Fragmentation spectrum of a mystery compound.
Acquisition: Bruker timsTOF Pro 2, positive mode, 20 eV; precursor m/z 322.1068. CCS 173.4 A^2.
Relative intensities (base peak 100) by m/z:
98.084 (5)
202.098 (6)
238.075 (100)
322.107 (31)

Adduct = [M+H]+
Neutral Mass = 321.0993
Precursor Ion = C14H17ClN5O2+
Fragments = 238.075 C11H13ClN3O+, 202.098 C11H12N3O+, 98.084 C5H10N2+
Formula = C14H16ClN5O2
Rdbe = 9
Groups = amide; tertiary amine; pyridine; piperazine; aryl chloride
Smiles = Cc1noc(C2CN(C(=O)c3ccncc3Cl)CCN2C)n1
